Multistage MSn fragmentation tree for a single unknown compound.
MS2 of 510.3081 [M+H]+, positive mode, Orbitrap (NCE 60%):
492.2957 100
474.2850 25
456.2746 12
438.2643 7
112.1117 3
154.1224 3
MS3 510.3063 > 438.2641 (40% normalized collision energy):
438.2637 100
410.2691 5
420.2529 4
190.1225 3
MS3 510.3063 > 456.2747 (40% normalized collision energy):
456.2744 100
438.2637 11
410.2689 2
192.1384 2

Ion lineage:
C27H44NO8+ -(H8O4)-> C27H36NO4+
C27H44NO8+ -(H6O3)-> C27H38NO5+
- Empirical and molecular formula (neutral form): C27H43NO8
- What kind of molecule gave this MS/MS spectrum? Lipids and lipid-like molecules > Steroids and steroid derivatives > Steroidal alkaloids
- Suggested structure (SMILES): CC1CCC2N(C1)CC1C(C(O)C(O)C3(O)C1CC14OC5(O)C(O)CCC1(C)C5CC(O)C34)C2(C)O
- Identity: Germine
- Family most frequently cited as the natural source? Melanthiaceae
